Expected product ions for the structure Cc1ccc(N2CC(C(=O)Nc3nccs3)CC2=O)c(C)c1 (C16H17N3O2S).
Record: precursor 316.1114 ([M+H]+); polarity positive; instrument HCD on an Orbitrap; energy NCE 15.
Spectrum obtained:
134.0961 67 C9H12N+
183.0221 100 C7H7N2O2S+
216.1018 6 C13H14NO2+
316.1109 22 C16H18N3O2S+
